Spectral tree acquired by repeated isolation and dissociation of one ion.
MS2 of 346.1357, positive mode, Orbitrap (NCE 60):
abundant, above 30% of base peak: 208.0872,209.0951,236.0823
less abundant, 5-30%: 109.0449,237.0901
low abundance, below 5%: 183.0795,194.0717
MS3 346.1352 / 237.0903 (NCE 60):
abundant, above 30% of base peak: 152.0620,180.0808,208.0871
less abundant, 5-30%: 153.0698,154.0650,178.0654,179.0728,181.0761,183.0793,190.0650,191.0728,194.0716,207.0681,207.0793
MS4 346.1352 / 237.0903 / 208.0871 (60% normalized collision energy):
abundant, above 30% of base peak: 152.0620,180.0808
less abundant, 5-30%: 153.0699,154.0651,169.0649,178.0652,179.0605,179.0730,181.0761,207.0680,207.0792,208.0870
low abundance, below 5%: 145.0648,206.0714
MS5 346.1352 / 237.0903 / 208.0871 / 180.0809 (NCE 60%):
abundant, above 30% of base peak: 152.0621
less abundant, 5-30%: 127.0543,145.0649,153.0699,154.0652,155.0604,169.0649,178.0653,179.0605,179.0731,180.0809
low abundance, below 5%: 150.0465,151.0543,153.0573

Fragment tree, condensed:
C21H17FN3O+, minus C7H6F gives C14H11N3O+, minus CHO gives C13H10N3+, minus N2 gives C13H10N+
{"adduct": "[M+H]+", "formula": "C21H16FN3O", "smiles": "Fc1ccc(COc2cccc(-c3[nH]ncc3-c3ccncc3)c2)cc1", "name": "LolCDE-IN-1"}
